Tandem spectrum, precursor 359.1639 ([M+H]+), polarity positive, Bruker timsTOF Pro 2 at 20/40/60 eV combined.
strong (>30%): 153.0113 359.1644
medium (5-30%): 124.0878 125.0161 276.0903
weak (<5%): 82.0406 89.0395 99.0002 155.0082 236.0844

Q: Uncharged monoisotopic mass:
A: 358.1560
Q: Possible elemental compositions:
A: C19H23ClN4O (+1.6 ppm), C9H24ClFN10S (-3.5 ppm), C12H26N2O10 (-5.9 ppm), C14H29ClFN2O3P (-6.2 ppm), C13H28Cl2N4O3 (+7.8 ppm); 74 CHNOPSFCl formulas within 10 ppm
Q: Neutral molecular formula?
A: C19H23ClN4O
Q: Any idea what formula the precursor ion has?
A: C19H24ClN4O+
Q: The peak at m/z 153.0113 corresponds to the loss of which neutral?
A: C11H18N4
Q: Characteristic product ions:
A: 125.0161 = chlorobenzyl
Q: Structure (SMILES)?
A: C1CCN(C(=O)c2ccc(Cl)cc2C)C(c2nnc3n2CCCC3)C1
